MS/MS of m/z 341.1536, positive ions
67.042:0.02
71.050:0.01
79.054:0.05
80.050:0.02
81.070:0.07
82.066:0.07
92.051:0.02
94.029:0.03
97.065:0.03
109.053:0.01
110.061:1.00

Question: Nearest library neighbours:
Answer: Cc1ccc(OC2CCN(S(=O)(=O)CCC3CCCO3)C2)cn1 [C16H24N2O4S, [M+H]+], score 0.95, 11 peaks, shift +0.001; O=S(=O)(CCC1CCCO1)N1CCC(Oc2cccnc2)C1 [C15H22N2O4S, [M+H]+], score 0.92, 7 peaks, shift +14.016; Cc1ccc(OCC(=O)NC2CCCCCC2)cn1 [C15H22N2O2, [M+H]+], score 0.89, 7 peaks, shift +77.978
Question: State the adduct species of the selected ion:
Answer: [M+H]+
Question: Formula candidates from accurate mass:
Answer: C16H24N2O4S (+1.9 ppm), C14H29O5PS (-3.0 ppm), C11H25ClN6O2S (+4.4 ppm), C14H23F3N2O2S (+9.1 ppm); 59 CHNOPSFCl formulas within 10 ppm
Question: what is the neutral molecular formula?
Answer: C16H24N2O4S
Question: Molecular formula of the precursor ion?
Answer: C16H25N2O4S+
Question: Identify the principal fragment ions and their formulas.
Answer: 110.061 C6H8NO+; 97.065 C6H9O+; 82.066 C5H8N+; 81.070 C6H9+; 79.054 C6H7+
Question: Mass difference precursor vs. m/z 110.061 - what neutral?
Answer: C10H17NO3S
Question: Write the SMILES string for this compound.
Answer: Cc1ncccc1OC1CCN(S(=O)(=O)CCC2CCCO2)C1
Question: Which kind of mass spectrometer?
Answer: Bruker timsTOF Pro 2
Question: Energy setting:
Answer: 60 eV
Question: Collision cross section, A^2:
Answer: 180.8
